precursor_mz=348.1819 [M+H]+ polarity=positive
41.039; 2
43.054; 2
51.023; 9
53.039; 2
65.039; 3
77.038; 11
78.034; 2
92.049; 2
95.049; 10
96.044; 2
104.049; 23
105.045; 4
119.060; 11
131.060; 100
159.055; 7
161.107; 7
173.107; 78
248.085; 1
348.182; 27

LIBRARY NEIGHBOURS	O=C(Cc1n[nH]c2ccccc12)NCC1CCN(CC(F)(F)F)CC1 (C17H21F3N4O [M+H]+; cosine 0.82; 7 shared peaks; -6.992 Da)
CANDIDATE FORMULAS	C20H21N5O (0.0 ppm), C14H28F3NO3S (+1.2 ppm), C12H25N7O3S (+1.9 ppm), C17H27F2NO2S (+4.5 ppm), C18H26N3O2P (-4.7 ppm); 20 CHNOPSFCl formulas within 5 ppm
FORMULA	C20H21N5O
FRAGMENTS	173.107 C11H13N2+, 161.107 C10H13N2+, 159.055 C9H7N2O+, 131.060 C8H7N2+, 119.060 C7H7N2+, 77.038 C6H5+
SMILES	CC(C)n1cnc2cc(CNC(=O)c3nn(C)c4ccccc34)ccc21
NAME	1-METHYL-N-{[1-(PROPAN-2-YL)-1H-1,3-BENZODIAZOL-5-YL]METHYL}-1H-INDAZOLE-3-CARBOXAMIDE
INSTRUMENT	Orbitrap ID-X, MSn scans merged into one pseudo-MS2
COLLISION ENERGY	merged NCE 20/30/40/60
